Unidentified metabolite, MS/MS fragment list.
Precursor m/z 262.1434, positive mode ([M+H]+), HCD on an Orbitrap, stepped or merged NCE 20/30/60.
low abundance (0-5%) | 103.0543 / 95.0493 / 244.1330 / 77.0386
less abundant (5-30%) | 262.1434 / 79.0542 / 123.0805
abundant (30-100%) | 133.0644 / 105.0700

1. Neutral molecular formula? C15H19NO3
2. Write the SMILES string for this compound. Cc1cccc(C)c1C(=O)N1CCCC(C(=O)O)C1
